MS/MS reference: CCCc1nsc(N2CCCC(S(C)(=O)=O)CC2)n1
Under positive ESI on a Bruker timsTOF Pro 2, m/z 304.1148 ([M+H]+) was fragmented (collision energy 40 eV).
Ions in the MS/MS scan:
96.081 / 21 (C6H10N+)
97.089 / 23 (C6H11N+)
123.092 / 19
128.052 / 59 (C6H10NS+)
142.056 / 25
143.053 / 15 (C7H11OS+)
155.064 / 34 (C7H11N2S+)
156.061 / 36
170.075 / 96 (C7H12N3S+)
182.076 / 21 (C8H12N3S+)
197.098 / 22
224.122 / 100 (C11H18N3S+)
Ion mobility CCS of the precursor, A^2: 163.9
